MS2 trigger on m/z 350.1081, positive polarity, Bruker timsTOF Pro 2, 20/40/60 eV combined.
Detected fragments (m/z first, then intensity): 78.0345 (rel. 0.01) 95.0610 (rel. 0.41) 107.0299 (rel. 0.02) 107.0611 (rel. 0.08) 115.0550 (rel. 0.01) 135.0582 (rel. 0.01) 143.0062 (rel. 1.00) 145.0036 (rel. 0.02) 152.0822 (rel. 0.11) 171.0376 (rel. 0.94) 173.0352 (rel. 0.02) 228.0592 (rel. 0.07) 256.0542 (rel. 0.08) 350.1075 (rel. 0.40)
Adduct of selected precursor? [M+H]+
Formulas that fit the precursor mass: C11H21F2NO7S (+0.4 ppm), C14H18ClF2N3O3 (+1.0 ppm), C10H19F4N5S2 (-2.8 ppm), C17H17ClFN3O2 (+4.3 ppm), C8H16F4N7O2P (-8.9 ppm); 84 CHNOPSFCl formulas within 10 ppm
Which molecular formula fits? C17H17ClFN3O2
DBE: 10
Functional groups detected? amide, benzene ring, pyridine, aryl fluoride, aryl chloride
SMILES: CC(C)(C(=O)NCC(=O)Nc1cccnc1)c1ccc(Cl)cc1F
